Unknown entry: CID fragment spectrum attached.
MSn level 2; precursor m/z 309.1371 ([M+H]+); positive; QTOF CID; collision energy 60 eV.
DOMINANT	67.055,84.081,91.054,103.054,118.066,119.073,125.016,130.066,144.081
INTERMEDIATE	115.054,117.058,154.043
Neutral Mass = 308.1292
Precursor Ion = C16H22ClN2O2+
Fragments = 130.066 C9H8N+, 119.073 C8H9N+, 118.066 C8H8N+, 103.054 C8H7+, 67.055 C5H7+
Diagnostic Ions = 125.016 = chlorobenzyl, 91.054 = benzyl/tropylium
Formula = C16H21ClN2O2
Rdbe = 7
Groups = amide, primary amine, benzene ring, morpholine, aryl chloride
Smiles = NC1CCCC1C(=O)N1CCOC(c2ccccc2Cl)C1
Name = 2-[2-(2-chlorophenyl)morpholine-4-carbonyl]cyclopentan-1-amine
